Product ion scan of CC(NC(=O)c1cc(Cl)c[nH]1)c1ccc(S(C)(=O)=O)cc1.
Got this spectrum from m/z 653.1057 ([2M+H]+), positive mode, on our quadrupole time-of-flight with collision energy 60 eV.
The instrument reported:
102.0098 20 C4H5ClN+
103.0549 19 C8H7+
121.0652 100
145.0155 54 C5H6ClN2O+
183.0596 36
